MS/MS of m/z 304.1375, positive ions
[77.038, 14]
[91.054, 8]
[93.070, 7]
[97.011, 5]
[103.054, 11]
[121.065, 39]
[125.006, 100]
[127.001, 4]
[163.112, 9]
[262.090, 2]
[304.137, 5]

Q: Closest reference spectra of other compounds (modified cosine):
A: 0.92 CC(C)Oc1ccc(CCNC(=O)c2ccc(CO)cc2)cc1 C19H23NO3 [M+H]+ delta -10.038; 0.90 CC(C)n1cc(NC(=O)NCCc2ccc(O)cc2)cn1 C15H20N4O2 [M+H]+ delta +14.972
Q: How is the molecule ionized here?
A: [M+H]+
Q: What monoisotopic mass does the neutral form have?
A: 303.1293
Q: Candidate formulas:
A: C17H21NO2S (+3.0 ppm), C9H18ClN9O (-6.8 ppm), C10H18FN7OS (+8.1 ppm), C10H22FNO8 (-9.0 ppm); 32 CHNOPSFCl formulas within 10 ppm
Q: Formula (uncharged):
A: C17H21NO2S
Q: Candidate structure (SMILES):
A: Cc1ccc(C(=O)NCCc2ccc(OC(C)C)cc2)s1
Q: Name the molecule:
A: 5-methyl-N-{2-[4-(propan-2-yloxy)phenyl]ethyl}thiophene-2-carboxamide
Q: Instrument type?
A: Bruker timsTOF Pro 2
Q: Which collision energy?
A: 20/40/60 eV combined
Q: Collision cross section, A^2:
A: 175.7
